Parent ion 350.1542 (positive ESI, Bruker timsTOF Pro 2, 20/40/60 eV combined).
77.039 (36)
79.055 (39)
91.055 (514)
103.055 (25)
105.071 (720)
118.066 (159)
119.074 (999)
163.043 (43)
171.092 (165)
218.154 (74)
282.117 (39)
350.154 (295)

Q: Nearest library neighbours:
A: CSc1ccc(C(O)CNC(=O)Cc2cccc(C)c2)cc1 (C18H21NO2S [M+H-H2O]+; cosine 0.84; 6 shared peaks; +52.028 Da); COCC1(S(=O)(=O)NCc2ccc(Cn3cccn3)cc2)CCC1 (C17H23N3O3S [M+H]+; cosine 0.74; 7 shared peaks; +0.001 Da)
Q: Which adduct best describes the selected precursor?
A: [M+H]+
Q: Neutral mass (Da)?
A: 349.1460
Q: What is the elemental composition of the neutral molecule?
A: C17H23N3O3S
Q: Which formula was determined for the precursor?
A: C17H24N3O3S+
Q: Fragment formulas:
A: 282.117 C14H20NO3S+, 171.092 C11H11N2+, 163.043 C6H11O3S+, 119.074 C8H9N+, 118.066 C8H8N+, 105.071 C8H9+, 91.055 C7H7+, 79.055 C6H7+
Q: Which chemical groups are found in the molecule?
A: sulfonamide, benzene ring, pyrazole
Q: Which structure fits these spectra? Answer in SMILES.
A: O=S(=O)(CC1CCOCC1)NCc1ccc(Cn2cccn2)cc1
Q: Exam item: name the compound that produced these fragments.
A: 1-(oxan-4-yl)-N-({4-[(1H-pyrazol-1-yl)methyl]phenyl}methyl)methanesulfonamide
